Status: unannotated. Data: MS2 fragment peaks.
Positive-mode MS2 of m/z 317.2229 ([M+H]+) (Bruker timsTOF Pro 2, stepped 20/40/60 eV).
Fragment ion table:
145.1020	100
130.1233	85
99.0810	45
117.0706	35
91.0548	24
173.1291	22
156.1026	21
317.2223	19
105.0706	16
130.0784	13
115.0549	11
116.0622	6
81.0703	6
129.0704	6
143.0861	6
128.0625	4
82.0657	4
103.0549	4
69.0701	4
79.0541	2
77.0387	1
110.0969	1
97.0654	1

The [M+H]+ assignment implies a neutral mass of 317.2229 - 1.0073 = 316.2156 Da.
The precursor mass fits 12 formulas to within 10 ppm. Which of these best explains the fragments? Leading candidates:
C19H28N2O2 +1.7 ppm, 100%
C16H29FN2O3 -1.9 ppm, 46%
C12H25FN8O +6.6 ppm, 51%
C16H32N2O2S -8.9 ppm, 46%
m/z 156.1026 unexplained by C12H25FN8O; explained by C19H28N2O2 as C8H14NO2+.
Top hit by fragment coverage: C19H28N2O2 [+1.7 ppm, RDBE 7]
Assign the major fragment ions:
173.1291 C8H17N2O2+, loss of C11H12
156.1026 C8H14NO2+, loss of C11H15N
145.1020 C11H13+, loss of C8H16N2O2
130.1233 C7H16NO+, loss of C12H13NO
130.0784 C10H10+, loss of C9H19N2O2
117.0706 C9H9+, loss of C10H20N2O2
105.0706 C8H9+, loss of C11H20N2O2
99.0810 C6H11O+, loss of C13H18N2O
91.0548 C7H7+, loss of C12H22N2O2; benzyl/tropylium
Fragment-to-structure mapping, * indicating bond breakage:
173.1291 *NC(=O)N(C)CC1CCOCC1
156.1026 *C(=O)N(C)CC1CCOCC1
145.1020 *C1CCCCc2ccccc21
130.1233 *N(C)CC1CCOCC1
The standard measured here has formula C19H28N2O2 and structure CN(CC1CCOCC1)C(=O)NC1CCCCc2ccccc21.
